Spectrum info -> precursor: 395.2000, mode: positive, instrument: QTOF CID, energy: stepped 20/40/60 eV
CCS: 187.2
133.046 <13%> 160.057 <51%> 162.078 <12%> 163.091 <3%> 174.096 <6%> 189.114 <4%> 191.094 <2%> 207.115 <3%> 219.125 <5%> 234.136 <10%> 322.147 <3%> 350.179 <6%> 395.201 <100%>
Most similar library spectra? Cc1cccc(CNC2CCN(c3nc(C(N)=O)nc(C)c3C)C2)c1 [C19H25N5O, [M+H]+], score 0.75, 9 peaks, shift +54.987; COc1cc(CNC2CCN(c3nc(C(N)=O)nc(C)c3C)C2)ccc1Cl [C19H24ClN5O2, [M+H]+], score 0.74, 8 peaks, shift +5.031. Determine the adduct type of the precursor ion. [M+H]+. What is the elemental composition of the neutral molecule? C21H23FN6O. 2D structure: Cc1nc(C(N)=O)nc(N2CCC(NCc3cnc4c(F)cccc4c3)C2)c1C.
